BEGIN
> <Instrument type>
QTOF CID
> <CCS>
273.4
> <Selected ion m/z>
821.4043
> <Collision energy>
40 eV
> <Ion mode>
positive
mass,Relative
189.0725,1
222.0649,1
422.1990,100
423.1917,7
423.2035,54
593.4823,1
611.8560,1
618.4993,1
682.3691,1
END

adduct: [2M+Na]+
formula: C21H26FN5O2
rdbe: 11
smiles: O=C(Cn1cc(NC(=O)N2CCCC2c2ccc(F)cc2)cn1)NC1CCCC1
name: N-{1-[(cyclopentylcarbamoyl)methyl]-1H-pyrazol-4-yl}-2-(4-fluorophenyl)pyrrolidine-1-carboxamide
